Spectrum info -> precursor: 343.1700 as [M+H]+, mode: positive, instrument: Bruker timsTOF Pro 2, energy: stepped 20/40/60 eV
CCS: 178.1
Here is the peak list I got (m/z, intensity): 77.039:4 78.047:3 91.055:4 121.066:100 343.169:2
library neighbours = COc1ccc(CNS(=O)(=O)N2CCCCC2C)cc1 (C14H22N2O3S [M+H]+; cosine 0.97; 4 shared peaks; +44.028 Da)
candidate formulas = C16H26N2O4S (+4.1 ppm), C14H28FO6P (+5.8 ppm), C11H27ClN6O2S (+6.6 ppm); 53 CHNOPSFCl formulas within 10 ppm
formula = C16H26N2O4S
fragments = 121.066 C8H9O+; 91.055 C7H7+; 77.039 C6H5+
groups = methoxy; tertiary amine; sulfonamide; benzene ring
name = 1-(2-methoxyethanesulfonyl)-4-[(4-methoxyphenyl)methyl]-1,4-diazepane
smiles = COCCS(=O)(=O)N1CCCN(Cc2ccc(OC)cc2)CC1
